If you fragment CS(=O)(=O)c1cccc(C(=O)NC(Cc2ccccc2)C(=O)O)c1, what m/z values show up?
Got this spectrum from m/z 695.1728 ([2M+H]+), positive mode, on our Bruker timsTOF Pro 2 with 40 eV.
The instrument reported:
strong (>30%): 302.085 [C16H16NO3S+]
medium (5-30%): 183.011 [C8H7O3S+] 120.083
